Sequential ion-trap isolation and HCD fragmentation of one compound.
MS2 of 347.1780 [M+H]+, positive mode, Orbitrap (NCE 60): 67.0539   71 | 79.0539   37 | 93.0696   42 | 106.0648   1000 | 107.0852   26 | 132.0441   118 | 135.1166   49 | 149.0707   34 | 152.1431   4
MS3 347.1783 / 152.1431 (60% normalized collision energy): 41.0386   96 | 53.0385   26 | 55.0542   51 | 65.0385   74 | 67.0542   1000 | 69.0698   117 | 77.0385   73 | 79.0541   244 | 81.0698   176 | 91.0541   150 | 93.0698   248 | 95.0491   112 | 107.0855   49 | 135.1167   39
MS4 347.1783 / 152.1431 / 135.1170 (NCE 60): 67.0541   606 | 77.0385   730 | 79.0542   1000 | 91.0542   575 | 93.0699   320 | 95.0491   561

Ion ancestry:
C19H27N2O2S+, minus C9H9NO2S gives C10H18N+, minus H3N gives C10H15+
1. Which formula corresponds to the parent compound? C19H26N2O2S
2. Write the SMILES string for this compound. C[S+]([O-])Cc1ccccc1NC(=O)NC1CC2CC1C1CCCC21
